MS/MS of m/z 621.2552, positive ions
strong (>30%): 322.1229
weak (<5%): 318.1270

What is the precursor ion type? [2M+Na]+
What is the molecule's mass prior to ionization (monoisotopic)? 299.1333
Provide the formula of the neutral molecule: C15H19F2NO3
Instrument: Bruker timsTOF Pro 2
Collision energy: 20 eV
Collision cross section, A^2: 228.3
